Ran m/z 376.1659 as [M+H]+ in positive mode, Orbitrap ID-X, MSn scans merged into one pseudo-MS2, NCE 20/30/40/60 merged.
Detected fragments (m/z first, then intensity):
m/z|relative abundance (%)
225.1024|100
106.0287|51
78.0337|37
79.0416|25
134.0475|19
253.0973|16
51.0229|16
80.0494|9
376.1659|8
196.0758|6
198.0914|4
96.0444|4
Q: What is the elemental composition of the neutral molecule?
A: C22H21N3O3
Q: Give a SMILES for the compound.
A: COc1ccc(NC(=O)C(Cc2ccccc2)NC(=O)c2cccnc2)cc1
